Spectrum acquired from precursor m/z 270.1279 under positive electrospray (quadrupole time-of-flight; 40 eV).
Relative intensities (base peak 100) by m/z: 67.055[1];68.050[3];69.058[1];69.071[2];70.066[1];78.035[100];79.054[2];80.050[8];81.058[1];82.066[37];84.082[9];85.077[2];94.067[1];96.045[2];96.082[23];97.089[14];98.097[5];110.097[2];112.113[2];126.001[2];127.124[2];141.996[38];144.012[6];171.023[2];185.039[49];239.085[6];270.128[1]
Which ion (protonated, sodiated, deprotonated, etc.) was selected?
[M+H]+
Fragment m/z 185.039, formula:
C7H9N2O2S+
Anyone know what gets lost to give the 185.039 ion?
C5H11N
What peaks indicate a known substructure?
84.082 = tetrahydropyridinium (piperidine type)
Formula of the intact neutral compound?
C12H19N3O2S
Rings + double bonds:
5
Candidate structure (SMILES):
C1C(CNC)CCCN1S(=O)(=O)c1cccnc1
Compound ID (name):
methyl({[1-(pyridine-3-sulfonyl)piperidin-3-yl]methyl})amine
